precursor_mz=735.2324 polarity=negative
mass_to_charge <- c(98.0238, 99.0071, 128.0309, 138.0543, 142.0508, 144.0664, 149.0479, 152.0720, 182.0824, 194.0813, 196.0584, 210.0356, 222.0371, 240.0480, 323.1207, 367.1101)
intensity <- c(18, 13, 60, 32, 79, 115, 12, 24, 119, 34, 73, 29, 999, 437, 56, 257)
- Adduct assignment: [2M-H]-
- Proposed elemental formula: C17H18F2N2O5
- Which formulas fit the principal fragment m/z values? 222.0371 C11H6F2NO2-, 182.0824 C9H12NO3-, 144.0664 C6H10NO3-
- Which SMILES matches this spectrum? O=C(O)CC1CN(C(=O)C2CC(=O)N(c3cc(F)cc(F)c3)C2)CCO1
- Which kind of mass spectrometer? Bruker timsTOF Pro 2
- Collision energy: 60 eV
- CCS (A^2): 248.6
